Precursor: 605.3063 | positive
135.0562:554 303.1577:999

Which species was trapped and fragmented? [2M+H]+
Formula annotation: C14H18N6O2
Annotate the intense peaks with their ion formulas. 303.1577 C14H19N6O2+; 135.0562 C7H7N2O+
Deduced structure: N1(C(=O)c2cnn(C3CC3)c2)CCC(c2nc(=O)[nH][nH]2)CC1
Which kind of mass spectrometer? Bruker timsTOF Pro 2
Energy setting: stepped 20/40/60 eV
CCS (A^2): 230.1
